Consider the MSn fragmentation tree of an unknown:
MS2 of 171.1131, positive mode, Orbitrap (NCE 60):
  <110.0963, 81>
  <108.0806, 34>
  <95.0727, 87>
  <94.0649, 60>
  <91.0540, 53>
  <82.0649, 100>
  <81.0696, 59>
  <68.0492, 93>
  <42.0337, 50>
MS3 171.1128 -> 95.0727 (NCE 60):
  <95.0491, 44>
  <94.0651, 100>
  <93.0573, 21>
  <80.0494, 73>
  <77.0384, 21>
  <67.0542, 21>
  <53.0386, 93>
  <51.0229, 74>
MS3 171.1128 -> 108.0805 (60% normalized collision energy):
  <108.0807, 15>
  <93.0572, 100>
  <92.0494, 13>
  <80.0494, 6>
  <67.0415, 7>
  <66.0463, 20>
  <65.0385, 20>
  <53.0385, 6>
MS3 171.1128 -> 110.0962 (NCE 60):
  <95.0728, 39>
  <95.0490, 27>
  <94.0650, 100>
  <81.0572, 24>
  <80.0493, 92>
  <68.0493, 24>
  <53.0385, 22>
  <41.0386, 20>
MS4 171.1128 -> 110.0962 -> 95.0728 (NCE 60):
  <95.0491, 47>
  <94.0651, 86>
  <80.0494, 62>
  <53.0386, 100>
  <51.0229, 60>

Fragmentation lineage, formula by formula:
C8H15N2O2+ -(C2H6NO2)-> C6H9N+
C8H15N2O2+ -(CH5NO2)-> C7H10N+
C8H15N2O2+ -(CH3NO2)-> C7H12N+ -(CH3)-> C6H9N+
1. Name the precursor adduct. [M+H]+
2. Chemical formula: C8H14N2O2
3. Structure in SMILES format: NC1(C(=O)O)CN2CCC1CC2
